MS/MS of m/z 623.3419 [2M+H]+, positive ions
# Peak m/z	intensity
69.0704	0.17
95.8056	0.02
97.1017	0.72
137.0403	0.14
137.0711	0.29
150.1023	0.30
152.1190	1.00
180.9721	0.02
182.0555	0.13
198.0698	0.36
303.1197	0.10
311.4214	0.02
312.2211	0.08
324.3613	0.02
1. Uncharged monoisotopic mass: 311.1667
2. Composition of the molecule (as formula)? C15H25N3O2S
3. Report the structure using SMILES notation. CC1CC(C)(CS(=O)(=O)N2CCCC(c3ccn[nH]3)C2)C1
4. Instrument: Bruker timsTOF Pro 2
5. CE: 60 eV
6. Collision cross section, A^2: 243.4
